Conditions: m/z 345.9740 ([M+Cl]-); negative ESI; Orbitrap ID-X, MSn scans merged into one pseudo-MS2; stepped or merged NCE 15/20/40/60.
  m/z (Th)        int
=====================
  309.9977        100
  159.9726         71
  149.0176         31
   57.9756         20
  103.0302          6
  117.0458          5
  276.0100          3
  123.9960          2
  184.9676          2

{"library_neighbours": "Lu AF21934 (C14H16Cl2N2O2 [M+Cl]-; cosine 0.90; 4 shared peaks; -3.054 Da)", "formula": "C13H11Cl2N3S", "fragments": "309.9977 C13H10Cl2N3S-, 159.9726 C6H4Cl2N-, 149.0176 C7H5N2S-, 117.0458 C7H5N2-, 57.9756 CNS-", "smiles": "SC(=NCc1cccnc1)Nc1ccc(Cl)c(Cl)c1"}
